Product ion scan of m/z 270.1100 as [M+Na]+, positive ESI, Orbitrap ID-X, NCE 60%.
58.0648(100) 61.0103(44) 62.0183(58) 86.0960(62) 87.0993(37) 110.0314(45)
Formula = C14H17NO3
Groups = carboxylic acid, amide, benzene ring
Smiles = O=C(O)C1CCCCC1C(=O)Nc1ccccc1
Name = 2-(phenylcarbamoyl)cyclohexane-1-carboxylic Acid
